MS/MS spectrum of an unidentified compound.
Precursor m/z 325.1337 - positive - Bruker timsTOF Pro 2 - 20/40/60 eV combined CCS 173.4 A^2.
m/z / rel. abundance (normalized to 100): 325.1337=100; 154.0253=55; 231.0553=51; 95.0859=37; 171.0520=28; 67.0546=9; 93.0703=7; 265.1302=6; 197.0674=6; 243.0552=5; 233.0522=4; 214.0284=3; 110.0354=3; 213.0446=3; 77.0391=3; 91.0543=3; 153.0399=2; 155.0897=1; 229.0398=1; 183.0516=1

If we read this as [M+H]+, the neutral should be 325.1337 - 1.0073 = 324.1264 Da.
Formula: C14H20N4O3S, +2.5 ppm, RDBE 7 (one of 49 candidates at 10 ppm).
Consistent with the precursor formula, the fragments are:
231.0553 C7H11N4O3S+, loss of C7H10
171.0520 C5H7N4O3+, loss of C9H14S
154.0253 C5H4N3O3+, loss of C9H17NS
95.0859 C7H11+, loss of C7H10N4O3S
67.0546 C5H7+, loss of C9H14N4O3S
Substructure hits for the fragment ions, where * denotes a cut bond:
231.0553 *SCCN(*)C(=O)c1n[nH]c(C)c1[N+](=O)[O-]
171.0520 *N(*)C(=O)c1n[nH]c(C)c1[N+](=O)[O-]
154.0253 *C(=O)c1n[nH]c(C)c1[N+](=O)[O-]
95.0859 *CC1(*)CCCCC1
Assigned: 4-(5-methyl-4-nitro-1H-pyrazole-3-carbonyl)-1-thia-4-azaspiro[5.5]undecane / C14H20N4O3S / Cc1[nH]nc(C(=O)N2CCSC3(CCCCC3)C2)c1[N+](=O)[O-]
